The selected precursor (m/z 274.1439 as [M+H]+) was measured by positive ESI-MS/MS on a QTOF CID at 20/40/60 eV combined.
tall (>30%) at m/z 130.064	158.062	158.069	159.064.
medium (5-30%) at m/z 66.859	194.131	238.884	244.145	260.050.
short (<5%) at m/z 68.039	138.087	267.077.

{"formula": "C16H19NO3", "smiles": "CCC(CC)C(=O)OCc1cc2ccccc2[nH]c1=O"}
